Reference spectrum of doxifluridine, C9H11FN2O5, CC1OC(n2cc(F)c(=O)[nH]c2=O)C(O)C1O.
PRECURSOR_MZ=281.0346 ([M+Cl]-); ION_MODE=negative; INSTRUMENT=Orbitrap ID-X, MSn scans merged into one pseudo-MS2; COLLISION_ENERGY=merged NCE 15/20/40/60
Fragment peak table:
(245.0569, 999)
(129.0101, 599)
(41.9982, 468)
(171.0205, 459)
(108.0088, 265)
(84.0252, 183)
(128.0149, 164)
(65.9982, 108)
(202.0513, 72)
(70.0296, 47)
(80.0139, 33)
(101.0041, 23)
